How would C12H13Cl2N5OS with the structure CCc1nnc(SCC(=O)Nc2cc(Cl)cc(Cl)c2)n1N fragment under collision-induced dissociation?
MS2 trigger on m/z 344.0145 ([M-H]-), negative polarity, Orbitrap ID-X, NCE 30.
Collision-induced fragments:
BIG PEAKS (> 30 %): 183.034 | MID-SIZE PEAKS (5–30 %): 128.028 [C4H6N3S-] 143.039 159.972 | SMALL PEAKS (≤ 5 %): 137.046
